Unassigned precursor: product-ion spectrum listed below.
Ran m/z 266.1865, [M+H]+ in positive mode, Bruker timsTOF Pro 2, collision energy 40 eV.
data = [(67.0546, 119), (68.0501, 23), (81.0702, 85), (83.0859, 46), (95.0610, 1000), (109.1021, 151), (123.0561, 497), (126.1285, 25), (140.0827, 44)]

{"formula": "C14H23N3O2", "smiles": "CC(C)C1OCCC1CNC(=O)Cc1cnn(C)c1", "name": "2-(1-methyl-1H-pyrazol-4-yl)-N-{[(2R,3R)-2-(propan-2-yl)oxolan-3-yl]methyl}acetamide"}
